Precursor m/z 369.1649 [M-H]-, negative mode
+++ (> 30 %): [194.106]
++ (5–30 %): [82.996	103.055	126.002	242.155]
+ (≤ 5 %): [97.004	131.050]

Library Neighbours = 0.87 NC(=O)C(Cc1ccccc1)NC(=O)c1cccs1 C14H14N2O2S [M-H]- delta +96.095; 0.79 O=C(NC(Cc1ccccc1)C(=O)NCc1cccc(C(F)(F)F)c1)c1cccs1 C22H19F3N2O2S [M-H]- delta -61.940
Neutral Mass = 370.1715
Formula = C21H26N2O2S
Fragments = 242.155 C16H20NO-; 194.106 C10H14N2O2-; 82.996 C4H3S-
Smiles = O=C(NC(Cc1ccccc1)C(=O)NCC1CCCCC1)c1cccs1
Instrument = Bruker timsTOF Pro 2
Collision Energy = 40 eV
Ccs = 192.2
